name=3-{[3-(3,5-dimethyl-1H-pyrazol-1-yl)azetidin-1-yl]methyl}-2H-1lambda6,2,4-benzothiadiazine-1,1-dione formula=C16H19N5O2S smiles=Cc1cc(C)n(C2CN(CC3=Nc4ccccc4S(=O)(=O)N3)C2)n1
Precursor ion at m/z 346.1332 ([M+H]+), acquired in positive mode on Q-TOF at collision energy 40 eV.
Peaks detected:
strong (>30%): 68.0499 [C4H6N+] 97.0770 [C5H9N2+] 109.0771 [C6H9N2+] 123.0927 [C7H11N2+] 135.0927 [C8H11N2+] 164.1189 [C9H14N3+] 183.0798 184.0875 [C11H10N3+] 186.1030 [C11H12N3+] 187.0332 [C10H7N2S+] 214.0439 [C11H8N3S+] 215.0508
CCS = 175.6
